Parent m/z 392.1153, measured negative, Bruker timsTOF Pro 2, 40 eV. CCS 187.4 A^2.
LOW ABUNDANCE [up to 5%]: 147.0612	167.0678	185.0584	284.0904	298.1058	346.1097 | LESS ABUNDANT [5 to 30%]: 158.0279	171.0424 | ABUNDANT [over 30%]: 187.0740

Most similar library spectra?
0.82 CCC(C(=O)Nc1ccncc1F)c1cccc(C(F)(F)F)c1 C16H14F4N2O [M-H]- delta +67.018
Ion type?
[M+HCOO]-
Identify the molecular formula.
C16H20F3NO2S
Deduced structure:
c1ccc(C(F)(F)F)cc1C(CC)C(=O)NCC1(O)CCSC1
What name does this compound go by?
N-[(3-hydroxythiolan-3-yl)methyl]-2-[3-(trifluoromethyl)phenyl]butanamide
